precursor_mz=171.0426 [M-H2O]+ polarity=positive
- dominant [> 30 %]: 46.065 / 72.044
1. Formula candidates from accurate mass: C9H7N3O2 (-0.6 ppm), C6H11ClF3N (+2.7 ppm)
2. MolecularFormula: C9H7N3O2
3. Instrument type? Orbitrap ID-X
4. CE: NCE 30
